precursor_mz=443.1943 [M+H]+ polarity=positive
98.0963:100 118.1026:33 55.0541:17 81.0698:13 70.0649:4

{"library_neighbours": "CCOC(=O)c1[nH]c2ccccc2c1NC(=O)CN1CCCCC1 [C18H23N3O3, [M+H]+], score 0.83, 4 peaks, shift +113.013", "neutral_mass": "442.1868", "formula": "C25H25F3N2O2", "rdbe": "13", "class": "Harmala alkaloids", "smiles": "c12c([nH]c3ccccc13)C(c1c(F)cc(C=CC(=O)O)cc1F)N(CC(C)(C)F)C(C)C2", "instrument": "Orbitrap ID-X", "collision_energy": "60% (normalized)"}
